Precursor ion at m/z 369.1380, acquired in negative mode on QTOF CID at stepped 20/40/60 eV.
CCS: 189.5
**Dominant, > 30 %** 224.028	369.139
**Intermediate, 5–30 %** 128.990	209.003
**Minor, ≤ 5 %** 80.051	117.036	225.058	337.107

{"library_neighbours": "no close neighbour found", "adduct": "[M-H]-", "candidate_formulas": "C18H24ClFN2O3 (-1.8 ppm), C19H22N4O2S (-2.9 ppm), C12H22N10S2 (-4.7 ppm); 88 CHNOPSFCl formulas within 10 ppm", "formula": "C18H24ClFN2O3", "fragments": "224.028 C11H8ClFNO-, 128.990 C6H3ClF-", "smiles": "COCC1CC(OC)CN1C(=O)NC(c1ccc(F)c(Cl)c1)C1CC1"}
